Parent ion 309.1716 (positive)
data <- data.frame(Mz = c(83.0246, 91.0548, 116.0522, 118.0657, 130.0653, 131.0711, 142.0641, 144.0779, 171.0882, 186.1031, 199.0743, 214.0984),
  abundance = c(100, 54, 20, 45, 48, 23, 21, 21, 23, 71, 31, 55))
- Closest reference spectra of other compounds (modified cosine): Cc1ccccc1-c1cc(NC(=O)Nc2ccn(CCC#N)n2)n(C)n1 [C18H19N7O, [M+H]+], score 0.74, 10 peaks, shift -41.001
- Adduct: [M+H]+
- Formula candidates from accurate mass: C18H20N4O (+2.0 ppm), C12H22F2N4O3 (-5.4 ppm), C14H26ClFN2O2 (-7.7 ppm); 25 CHNOPSFCl formulas within 10 ppm
- Write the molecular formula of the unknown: C18H20N4O
- Functional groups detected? amide, nitrile, benzene ring, pyrazole
- Compound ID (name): 1-cyano-N-[1-methyl-3-(2-methylphenyl)-1H-pyrazol-5-yl]cyclopentane-1-carboxamide
- Translate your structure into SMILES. Cc1ccccc1-c1cc(NC(=O)C2(C#N)CCCC2)n(C)n1
- Instrument: Bruker timsTOF Pro 2
- Energy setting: 60 eV
- Collision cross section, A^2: 183.9
